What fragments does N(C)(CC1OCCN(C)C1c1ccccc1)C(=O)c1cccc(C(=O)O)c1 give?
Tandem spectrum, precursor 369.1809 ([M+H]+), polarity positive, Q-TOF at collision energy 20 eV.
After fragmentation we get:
ABUNDANT [>30%]	149.0237 [C8H5O3+], 190.1233 [C12H16NO+], 369.1820 [C21H25N2O4+]
LESS ABUNDANT [5-30%]	192.0662 [C10H10NO3+], 296.1290 [C18H18NO3+]
CCS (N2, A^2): 190.6
